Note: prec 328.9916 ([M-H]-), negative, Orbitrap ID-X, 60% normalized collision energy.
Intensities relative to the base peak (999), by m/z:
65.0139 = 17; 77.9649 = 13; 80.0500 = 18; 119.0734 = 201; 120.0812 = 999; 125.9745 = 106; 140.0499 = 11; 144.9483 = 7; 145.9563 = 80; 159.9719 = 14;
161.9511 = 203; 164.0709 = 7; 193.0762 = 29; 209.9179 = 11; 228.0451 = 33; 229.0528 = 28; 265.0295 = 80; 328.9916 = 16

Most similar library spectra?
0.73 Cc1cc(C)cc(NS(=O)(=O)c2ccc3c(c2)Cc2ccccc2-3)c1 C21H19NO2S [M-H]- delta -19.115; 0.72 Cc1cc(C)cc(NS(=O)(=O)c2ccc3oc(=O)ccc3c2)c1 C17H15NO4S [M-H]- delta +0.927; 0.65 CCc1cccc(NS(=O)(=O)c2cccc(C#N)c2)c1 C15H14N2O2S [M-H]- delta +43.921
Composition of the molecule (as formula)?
C13H12Cl2N2O2S
Write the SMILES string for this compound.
Cc1cc(C)cc(NS(=O)(=O)c2cnc(Cl)c(Cl)c2)c1
